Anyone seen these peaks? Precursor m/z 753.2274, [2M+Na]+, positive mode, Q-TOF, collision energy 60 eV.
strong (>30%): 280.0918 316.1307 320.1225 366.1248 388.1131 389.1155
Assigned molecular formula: C17H17F2N3O4
In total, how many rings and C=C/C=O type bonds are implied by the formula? 10
